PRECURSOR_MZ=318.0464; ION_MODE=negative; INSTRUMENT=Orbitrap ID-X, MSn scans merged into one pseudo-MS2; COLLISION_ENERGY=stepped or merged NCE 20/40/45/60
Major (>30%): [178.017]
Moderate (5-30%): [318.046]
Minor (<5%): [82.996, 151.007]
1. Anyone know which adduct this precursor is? [M-H]-
2. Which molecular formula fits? C15H14ClN3OS
3. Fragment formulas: 178.017 C8H5ClN3-
4. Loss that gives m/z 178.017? C7H8OS
5. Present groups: alcohol, benzene ring, thiophene, pyrimidine, aryl chloride
6. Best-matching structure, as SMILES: OC(CCNc1ncnc2ccc(Cl)cc12)c1ccsc1
